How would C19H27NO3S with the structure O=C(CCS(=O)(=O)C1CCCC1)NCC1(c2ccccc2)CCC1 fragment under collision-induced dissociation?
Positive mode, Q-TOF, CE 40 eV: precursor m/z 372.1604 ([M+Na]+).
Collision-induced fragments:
Tall (over 30%): 142.980 [C5H3O3S+] 184.110 [C11H15NNa+] 238.121 [C14H17NNaO+] 344.129 [C17H23NNaO3S+] 372.160 [C19H27NNaO3S+]
Medium (5 to 30%): 154.063 [C9H9NNa+] 211.098 [C12H14NNaO+] 304.097 304.105
Short (up to 5%): 213.073
CCS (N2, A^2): 272.3
